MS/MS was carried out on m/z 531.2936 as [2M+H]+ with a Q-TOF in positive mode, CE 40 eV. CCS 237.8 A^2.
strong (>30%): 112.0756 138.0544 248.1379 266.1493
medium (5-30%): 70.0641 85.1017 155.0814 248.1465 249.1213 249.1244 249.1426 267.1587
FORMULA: C13H19N3O3
PRECURSOR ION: C26H39N6O6+
FRAGMENTS: 266.1493 C13H20N3O3+, 138.0544 C7H8NO2+, 112.0756 C6H10NO+
SMILES: CCc1nc(C(=O)NC2CCC(=O)NC2C)c(C)o1
